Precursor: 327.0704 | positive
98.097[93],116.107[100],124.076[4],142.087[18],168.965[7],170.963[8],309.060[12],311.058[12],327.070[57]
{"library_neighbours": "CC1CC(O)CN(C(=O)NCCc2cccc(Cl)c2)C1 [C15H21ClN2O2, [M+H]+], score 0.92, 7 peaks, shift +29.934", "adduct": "[M+H]+", "formula": "C14H19BrN2O2", "smiles": "CC1CCN(C(=O)NCc2ccc(Br)cc2)CC1O", "instrument": "Bruker timsTOF Pro 2", "collision_energy": "20 eV", "ccs": "168.9"}
